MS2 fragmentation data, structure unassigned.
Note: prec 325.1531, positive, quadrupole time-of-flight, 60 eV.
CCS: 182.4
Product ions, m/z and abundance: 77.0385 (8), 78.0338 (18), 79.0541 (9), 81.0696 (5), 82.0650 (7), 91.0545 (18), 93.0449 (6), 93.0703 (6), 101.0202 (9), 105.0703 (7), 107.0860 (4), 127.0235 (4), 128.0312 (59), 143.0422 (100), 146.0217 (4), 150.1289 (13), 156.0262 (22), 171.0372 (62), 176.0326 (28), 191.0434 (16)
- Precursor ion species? [M+H]+
- What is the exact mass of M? 324.1449
- Precursor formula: C17H20F3N2O+
- Assign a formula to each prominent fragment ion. 176.0326 C7H5F3NO+, 171.0372 C7H5F2N2O+, 156.0262 C7H4F2NO+, 128.0312 C6H4F2N+, 91.0545 C7H7+
- Neutral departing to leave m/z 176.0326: C10H15N
- From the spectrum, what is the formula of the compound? C17H19F3N2O
- Total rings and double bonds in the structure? 8
- Functional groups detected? amide; pyridine; trifluoromethyl
- Report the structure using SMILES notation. O=C(NC1CC2CC1C1CCCC21)c1ccc(C(F)(F)F)nc1
- What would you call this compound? N-{tricyclo[5.2.1.0,2,6]decan-8-yl}-6-(trifluoromethyl)pyridine-3-carboxamide
